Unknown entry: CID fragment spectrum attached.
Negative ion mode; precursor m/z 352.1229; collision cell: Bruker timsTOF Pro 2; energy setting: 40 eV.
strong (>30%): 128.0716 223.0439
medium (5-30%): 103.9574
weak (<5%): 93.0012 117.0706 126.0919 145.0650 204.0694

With [M-H]- as the ion type, we get M = 352.1229 + 1.0073 = 353.1302.
67 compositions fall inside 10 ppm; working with C17H23NO5S (+1.4 ppm; RDBE 7).
Peak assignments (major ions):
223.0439 C11H11O3S-, loss of C6H11NO2
128.0716 C6H10NO2-, loss of C11H12O3S
103.9574 C2O3S-, loss of C15H22NO2
Interpreted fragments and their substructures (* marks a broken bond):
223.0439 *C(=O)CS(=O)(=O)CCCc1ccccc1
128.0716 *N1CCCCC1C(=O)O
103.9574 *C(=O)CS(*)(=O)=O
Conclusion: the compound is C(=O)(CS(=O)(=O)CCCc1ccccc1)N1CCCCC1C(=O)O, formula C17H23NO5S.
